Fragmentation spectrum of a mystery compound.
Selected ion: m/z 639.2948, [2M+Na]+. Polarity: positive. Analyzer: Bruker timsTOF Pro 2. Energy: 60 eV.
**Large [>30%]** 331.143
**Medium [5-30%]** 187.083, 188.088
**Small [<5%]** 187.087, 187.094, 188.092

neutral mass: 308.1525
fragments: 187.087 C11H11N2O+
formula: C19H20N2O2
smiles: c1ccc2c(=O)n(CCCOc3cc(C)ccc3C)ncc2c1
